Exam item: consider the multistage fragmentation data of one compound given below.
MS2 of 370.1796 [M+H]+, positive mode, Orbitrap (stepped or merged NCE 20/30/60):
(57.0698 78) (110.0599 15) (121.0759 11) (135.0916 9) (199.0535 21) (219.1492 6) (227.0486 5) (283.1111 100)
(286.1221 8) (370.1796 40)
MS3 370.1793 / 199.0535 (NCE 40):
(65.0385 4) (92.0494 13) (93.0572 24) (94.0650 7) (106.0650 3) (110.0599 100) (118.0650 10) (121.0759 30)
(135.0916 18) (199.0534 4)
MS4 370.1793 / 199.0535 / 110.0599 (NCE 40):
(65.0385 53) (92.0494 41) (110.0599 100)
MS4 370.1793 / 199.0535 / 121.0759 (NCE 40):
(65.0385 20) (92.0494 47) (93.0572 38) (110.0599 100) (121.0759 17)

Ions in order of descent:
C17H28N3O4S+, minus C9H17NO2 gives C8H11N2O2S+, minus C2H3NOS gives C6H8NO+
C17H28N3O4S+, minus C9H17NO2 gives C8H11N2O2S+, minus CH2O2S gives C7H9N2+
Q: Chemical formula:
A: C17H27N3O4S
Q: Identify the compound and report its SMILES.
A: CC(C)(C)C(=O)N(CCS(=O)(=O)N1CCOCC1)Cc1ccccn1
